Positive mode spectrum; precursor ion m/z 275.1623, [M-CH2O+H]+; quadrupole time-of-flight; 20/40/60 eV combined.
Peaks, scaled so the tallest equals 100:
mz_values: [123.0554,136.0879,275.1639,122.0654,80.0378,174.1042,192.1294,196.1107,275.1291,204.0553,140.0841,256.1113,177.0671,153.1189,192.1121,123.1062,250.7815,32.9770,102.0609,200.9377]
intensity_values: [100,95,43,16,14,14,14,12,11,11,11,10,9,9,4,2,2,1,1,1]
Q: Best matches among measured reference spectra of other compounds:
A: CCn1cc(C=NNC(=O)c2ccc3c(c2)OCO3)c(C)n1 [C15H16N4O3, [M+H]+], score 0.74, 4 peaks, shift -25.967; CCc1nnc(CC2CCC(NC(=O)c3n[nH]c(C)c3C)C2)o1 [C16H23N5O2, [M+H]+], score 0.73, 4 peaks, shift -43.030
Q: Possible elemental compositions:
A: C19H25FS (-1.7 ppm), C14H20N6O2 (+2.7 ppm), C9H20F4N6O (+7.0 ppm), C16H29ClOS (+9.3 ppm); 24 CHNOPSFCl formulas within 10 ppm
Q: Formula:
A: C14H20N6O2
Q: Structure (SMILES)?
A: CCc1cc(C(=O)N2CC(OC)CC2c2nc(C)n[nH]2)[nH]n1
